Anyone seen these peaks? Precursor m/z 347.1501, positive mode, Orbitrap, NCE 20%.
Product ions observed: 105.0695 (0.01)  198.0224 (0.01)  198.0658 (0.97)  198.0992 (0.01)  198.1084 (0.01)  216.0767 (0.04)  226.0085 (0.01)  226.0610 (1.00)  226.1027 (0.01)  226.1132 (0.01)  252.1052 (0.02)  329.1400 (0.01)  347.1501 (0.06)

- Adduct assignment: [M+H]+
- Which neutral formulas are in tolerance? C20H18N4O2 (-0.4 ppm), C13H28Cl2N2O4 (+0.6 ppm), C10H16F2N10O2 (+0.7 ppm), C12H28ClN2O5P (+1.1 ppm), C11H24ClFN4O5 (+2.6 ppm); 37 CHNOPSFCl formulas within 5 ppm
- Molecular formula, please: C20H18N4O2
- Proposed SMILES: O=C(Cn1c(-c2nnco2)cc2ccccc21)NCCc1ccccc1
